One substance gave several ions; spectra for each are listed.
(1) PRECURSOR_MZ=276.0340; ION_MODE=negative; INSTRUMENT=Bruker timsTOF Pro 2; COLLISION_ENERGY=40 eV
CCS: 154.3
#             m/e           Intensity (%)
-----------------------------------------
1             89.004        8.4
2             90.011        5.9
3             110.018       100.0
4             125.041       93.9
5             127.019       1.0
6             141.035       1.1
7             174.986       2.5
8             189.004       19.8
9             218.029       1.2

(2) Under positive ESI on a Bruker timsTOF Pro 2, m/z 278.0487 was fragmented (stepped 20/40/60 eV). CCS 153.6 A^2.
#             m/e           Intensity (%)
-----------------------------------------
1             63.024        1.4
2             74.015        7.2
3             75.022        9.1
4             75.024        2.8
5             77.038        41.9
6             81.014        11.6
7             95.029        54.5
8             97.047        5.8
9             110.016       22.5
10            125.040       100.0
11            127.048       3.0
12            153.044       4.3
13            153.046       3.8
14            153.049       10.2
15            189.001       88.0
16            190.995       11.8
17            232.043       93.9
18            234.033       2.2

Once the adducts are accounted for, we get 277.0413 from 276.0340 as [M-H]-, 277.0414 from 278.0487 as [M+H]+.
formula	C10H12FNO5S
fragments	from the [M-H]- precursor, 189.004 C7H6FO3S-, 125.041 C7H6FO-, 110.018 C6H3FO-, 90.011 C6H2O-
smiles	COc1cc(S(=O)(=O)N(C)CC(=O)O)ccc1F
